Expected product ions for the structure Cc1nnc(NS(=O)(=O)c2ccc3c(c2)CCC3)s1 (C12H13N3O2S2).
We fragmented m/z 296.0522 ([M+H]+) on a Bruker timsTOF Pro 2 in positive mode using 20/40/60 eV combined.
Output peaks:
296.053	0.56
183.030	0.02
181.032	0.36
177.975	0.03
145.077	0.08
117.070	1.00
115.055	0.77
91.054	0.44
Collision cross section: 165.5
